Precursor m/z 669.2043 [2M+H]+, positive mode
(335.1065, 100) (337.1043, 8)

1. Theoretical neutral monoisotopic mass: 334.0987
2. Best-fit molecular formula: C16H18N2O4S
3. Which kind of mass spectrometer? Bruker timsTOF Pro 2
4. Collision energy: 20 eV
5. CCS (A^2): 239.8
